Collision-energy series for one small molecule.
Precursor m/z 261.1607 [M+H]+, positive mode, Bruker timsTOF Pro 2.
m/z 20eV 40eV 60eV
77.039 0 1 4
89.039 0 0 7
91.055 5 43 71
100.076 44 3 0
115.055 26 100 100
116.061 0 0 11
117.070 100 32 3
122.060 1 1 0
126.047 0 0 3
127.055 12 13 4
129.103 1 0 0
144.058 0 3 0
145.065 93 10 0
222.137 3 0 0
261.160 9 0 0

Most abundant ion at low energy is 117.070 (C9H9+); at high energy it is 115.055 (C9H7+).
1. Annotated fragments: 145.065 C10H9O+; 127.055 C10H7+; 117.070 C9H9+; 115.055 C9H7+; 100.076 C5H10NO+; 91.055 C7H7+
2. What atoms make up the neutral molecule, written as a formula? C15H20N2O2
3. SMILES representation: C#CCOc1ccccc1CNC(=O)N(C)C(C)C
